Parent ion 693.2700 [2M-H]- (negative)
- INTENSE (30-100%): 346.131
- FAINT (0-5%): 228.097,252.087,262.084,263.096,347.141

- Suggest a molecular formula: C19H17N5O2
- Note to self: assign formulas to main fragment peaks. 346.131 C19H16N5O2-
- Instrument: Bruker timsTOF Pro 2
- Energy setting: 20 eV
- Collision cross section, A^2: 251.2
